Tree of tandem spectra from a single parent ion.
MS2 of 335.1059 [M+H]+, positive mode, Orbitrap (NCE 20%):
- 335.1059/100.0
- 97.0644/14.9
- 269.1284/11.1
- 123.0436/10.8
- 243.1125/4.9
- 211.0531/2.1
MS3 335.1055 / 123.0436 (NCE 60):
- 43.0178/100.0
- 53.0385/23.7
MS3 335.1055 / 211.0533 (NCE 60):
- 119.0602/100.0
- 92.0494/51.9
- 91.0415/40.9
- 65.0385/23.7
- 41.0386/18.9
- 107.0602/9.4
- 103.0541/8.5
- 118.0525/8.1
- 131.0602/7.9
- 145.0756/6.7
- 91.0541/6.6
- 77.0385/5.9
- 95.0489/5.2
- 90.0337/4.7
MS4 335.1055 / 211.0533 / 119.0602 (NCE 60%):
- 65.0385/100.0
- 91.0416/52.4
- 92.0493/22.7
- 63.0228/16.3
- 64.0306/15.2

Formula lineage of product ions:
C16H19N2O4S+, minus C9H12N2O2S gives C7H7O2+
C16H19N2O4S+, minus C7H8O2 gives C9H11N2O2S+, minus C2H4O2S gives C7H7N2+
formula: C16H18N2O4S
smiles: Cc1cc(C(=O)Nc2ccc(N3CCCS3(=O)=O)cc2)c(C)o1
